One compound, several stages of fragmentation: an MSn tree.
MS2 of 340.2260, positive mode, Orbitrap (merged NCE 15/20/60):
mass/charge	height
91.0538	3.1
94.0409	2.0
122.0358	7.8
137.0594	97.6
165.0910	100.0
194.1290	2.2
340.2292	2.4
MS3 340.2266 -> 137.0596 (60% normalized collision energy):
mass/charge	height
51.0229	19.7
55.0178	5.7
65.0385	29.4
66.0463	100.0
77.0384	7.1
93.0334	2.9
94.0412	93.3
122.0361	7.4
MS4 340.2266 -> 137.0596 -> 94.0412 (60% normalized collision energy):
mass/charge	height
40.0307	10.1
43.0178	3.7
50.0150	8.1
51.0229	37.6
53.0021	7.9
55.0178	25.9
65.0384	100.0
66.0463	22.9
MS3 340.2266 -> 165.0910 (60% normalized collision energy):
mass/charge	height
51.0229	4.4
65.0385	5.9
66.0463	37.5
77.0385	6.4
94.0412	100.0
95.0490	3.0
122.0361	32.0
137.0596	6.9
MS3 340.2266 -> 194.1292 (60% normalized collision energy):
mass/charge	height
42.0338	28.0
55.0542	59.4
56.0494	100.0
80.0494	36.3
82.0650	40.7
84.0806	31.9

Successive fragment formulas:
C22H30NO2+ -(C14H21N)-> C8H9O2+ -(C2H3O)-> C6H6O+
C22H30NO2+ -(C12H17N)-> C10H13O2+
1. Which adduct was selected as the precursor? [M+H]+
2. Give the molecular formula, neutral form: C22H29NO2
3. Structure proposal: CCOc1ccc(CNCC2(c3ccccc3)CCCC2)cc1OC
